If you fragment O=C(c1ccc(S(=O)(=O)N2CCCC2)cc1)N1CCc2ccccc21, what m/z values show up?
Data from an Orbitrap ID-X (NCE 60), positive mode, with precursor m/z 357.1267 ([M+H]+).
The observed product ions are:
strong (>30%): 174.091
medium (5-30%): 105.033 146.096
weak (<5%): 70.065 118.032 118.065 125.015 238.054
